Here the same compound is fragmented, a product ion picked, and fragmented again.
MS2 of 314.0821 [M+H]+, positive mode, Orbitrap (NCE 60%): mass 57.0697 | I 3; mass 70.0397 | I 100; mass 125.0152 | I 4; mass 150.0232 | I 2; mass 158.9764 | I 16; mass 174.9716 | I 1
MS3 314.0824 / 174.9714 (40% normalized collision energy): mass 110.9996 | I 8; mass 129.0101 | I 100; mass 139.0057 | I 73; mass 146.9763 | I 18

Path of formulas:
C14H18Cl2N3O+, minus C7H13N3 gives C7H5Cl2O+
FORMULA	C14H17Cl2N3O
NAME	Hexaconazole
SMILES	CCCCC(O)(Cn1cncn1)c1ccc(Cl)cc1Cl
